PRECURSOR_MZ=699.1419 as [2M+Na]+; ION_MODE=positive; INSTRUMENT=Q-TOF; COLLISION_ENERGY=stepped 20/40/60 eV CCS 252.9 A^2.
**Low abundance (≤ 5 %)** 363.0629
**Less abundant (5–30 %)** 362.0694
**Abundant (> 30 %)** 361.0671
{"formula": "C15H18N2O3S2", "rdbe": "8"}
